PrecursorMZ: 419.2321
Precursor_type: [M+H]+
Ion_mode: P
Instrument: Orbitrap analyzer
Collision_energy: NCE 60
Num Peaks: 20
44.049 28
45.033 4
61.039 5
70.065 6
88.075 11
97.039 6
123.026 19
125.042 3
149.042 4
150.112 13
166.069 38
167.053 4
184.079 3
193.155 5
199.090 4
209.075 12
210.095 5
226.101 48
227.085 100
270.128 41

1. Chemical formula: C18H34N4O5S
2. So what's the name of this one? Biotin-PEG3-Amine
3. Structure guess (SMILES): NCCOCCOCCOCCNC(=O)CCCCC1SCC2NC(=O)NC21
